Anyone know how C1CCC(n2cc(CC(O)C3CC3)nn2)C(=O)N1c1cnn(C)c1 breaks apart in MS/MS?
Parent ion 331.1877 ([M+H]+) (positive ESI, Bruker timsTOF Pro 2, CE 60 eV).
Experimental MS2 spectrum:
MAJOR [over 30%]: 150.1033 [C8H12N3+] 108.0560 [C5H6N3+]
MODERATE [5 to 30%]: 178.0984 [C9H12N3O+] 148.0875 [C8H10N3+] 110.0716 [C5H8N3+] 106.0656 95.0606 [C5H7N2+] 91.0546 77.0389
MINOR [up to 5%]: 134.0714 [C7H8N3+] 122.0726 [C6H8N3+] 120.0813 107.0485 97.0634 96.0559 [C4H6N3+] 93.0574 92.0497 81.0451 [C4H5N2+] 80.0498 [C5H6N+] 79.0542
